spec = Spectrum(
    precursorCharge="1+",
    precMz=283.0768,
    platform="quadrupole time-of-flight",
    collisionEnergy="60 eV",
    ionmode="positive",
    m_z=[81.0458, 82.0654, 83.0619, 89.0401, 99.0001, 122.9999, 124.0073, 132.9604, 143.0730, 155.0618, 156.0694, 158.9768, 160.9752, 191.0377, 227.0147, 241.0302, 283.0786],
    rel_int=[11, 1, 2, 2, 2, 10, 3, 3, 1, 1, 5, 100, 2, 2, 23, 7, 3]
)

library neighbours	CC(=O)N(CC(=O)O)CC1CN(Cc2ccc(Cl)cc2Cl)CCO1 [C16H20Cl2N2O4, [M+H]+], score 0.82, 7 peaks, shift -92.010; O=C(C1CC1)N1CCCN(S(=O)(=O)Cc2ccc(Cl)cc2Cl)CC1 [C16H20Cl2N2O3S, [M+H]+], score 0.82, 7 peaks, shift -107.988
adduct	[M+H-H2O]+
neutral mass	300.0796
formula	C14H18Cl2N2O
precursor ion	C14H17Cl2N2+
name	1-[(2S)-2-(aminomethyl)piperidin-1-yl]-2-(2,6-dichlorophenyl)ethan-1-one
smiles	NCC1CCCCN1C(=O)Cc1c(Cl)cccc1Cl
